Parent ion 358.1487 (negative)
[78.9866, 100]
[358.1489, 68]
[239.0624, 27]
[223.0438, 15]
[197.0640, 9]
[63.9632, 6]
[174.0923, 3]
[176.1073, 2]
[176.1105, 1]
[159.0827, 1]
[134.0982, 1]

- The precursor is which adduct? [M-H]-
- Neutral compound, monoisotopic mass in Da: 359.1555
- Candidate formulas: C20H25NO3S (+1.3 ppm), C10H26N5O7P (-2.8 ppm), C13H22FN7O2S (+5.6 ppm), C10H20F3N7O4 (+8.6 ppm); 62 CHNOPSFCl formulas within 10 ppm
- Suggest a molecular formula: C20H25NO3S
- SMILES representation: Cc1ccc(C)c(CS(=O)(=O)CC(=O)Nc2cccc(C(C)C)c2)c1
- Which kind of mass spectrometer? Bruker timsTOF Pro 2
- Collision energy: 20 eV
- Collision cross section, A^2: 183.1
